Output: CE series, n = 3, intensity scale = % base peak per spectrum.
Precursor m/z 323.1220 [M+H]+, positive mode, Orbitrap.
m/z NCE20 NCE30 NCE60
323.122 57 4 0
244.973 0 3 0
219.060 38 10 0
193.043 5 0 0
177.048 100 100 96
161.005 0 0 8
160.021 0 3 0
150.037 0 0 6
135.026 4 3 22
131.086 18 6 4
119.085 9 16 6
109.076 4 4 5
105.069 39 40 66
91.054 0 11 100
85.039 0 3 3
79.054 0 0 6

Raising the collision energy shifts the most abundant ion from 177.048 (C9H9N2S+) to 91.054 (C7H7+).
{"fragments": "219.060 C11H11N2OS+; 177.048 C9H9N2S+; 135.026 C8H7S+; 131.086 C10H11+; 119.085 C9H11+; 105.069 C8H9+; 91.054 C7H7+", "formula": "C19H18N2OS", "smiles": "CC(CC=NNC(=O)c1csc2ccccc12)c1ccccc1"}
